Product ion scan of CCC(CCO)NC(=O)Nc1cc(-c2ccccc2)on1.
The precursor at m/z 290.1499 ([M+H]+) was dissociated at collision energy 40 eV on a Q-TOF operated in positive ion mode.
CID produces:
187.0512:100 161.0715:96 144.0450:34 134.0607:30 132.0689:37 132.0447:11 118.0654:11 116.0501:80 106.0659:92 105.0344:45 104.0505:10 91.0551:73 89.0394:8 79.0553:23 77.0403:10 69.9939:7
